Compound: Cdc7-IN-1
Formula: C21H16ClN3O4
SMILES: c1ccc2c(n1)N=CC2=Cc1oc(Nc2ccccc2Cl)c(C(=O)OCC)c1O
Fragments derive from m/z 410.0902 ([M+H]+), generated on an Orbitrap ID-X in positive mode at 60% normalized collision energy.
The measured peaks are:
dominant [above 30% of base peak]: 143.0604 159.0553 | intermediate [5-30%]: 126.0105 131.0604 145.0397 154.0054 240.0060 | minor [below 5%]: 68.9971 134.0600 142.0526 169.0397 178.0054
